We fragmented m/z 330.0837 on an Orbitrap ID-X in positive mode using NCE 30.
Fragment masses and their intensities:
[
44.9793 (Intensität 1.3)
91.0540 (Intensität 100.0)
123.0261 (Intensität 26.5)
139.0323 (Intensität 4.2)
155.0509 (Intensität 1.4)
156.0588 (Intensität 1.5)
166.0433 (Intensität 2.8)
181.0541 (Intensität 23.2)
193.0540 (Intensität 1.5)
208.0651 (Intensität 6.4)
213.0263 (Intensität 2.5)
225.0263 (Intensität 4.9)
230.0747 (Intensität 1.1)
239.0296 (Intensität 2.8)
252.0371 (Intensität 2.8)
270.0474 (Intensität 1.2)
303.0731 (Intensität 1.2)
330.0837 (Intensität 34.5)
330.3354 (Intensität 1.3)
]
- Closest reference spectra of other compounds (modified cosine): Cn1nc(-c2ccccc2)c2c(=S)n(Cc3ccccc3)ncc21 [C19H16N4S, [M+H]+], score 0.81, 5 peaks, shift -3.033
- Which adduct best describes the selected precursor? [M+H]+
- Theoretical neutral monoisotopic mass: 329.0769
- Which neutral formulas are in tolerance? C7H16F4N3O5P (+0.2 ppm), C15H15N5S2 (-1.4 ppm), C9H17ClF5N3S (+3.8 ppm), C12H16N3O6P (-3.8 ppm), C13H16ClN3O5 (-4.3 ppm); 36 CHNOPSFCl formulas within 5 ppm
- Which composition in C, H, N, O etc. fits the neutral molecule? C15H15N5S2
- Determine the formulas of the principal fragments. 208.0651 C8H10N5S+, 139.0323 C6H7N2S+, 123.0261 C7H7S+, 91.0540 C7H7+
- How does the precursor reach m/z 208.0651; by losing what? C7H6S
- Notable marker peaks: 91.0540 = benzyl/tropylium
- Give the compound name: 4-[3-(benzylsulfanyl)-1H-1,2,4-triazol-1-yl]-6-methyl-2-(methylsulfanyl)pyrimidine
- Proposed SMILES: CSc1nc(C)cc(-n2cnc(SCc3ccccc3)n2)n1
